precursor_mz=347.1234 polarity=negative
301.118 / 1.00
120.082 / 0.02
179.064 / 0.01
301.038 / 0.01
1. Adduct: [M+HCOO]-
2. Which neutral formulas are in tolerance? C17H19FN2S (-0.3 ppm), C8H22N4O6S (-2.7 ppm), C9H23N2O7P (+3.0 ppm), C14H20F2N2OS (-4.1 ppm); 20 CHNOPSFCl formulas within 5 ppm
3. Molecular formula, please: C17H19FN2S
4. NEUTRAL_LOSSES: CH2O2 (formic acid from the adduct) to 301.118
5. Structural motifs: aniline nitrogen; benzene ring; aryl fluoride
6. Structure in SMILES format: Cc1ccc(C)c(NC(=S)NCCc2ccc(F)cc2)c1
7. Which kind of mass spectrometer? Orbitrap ID-X
8. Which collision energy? NCE 15%
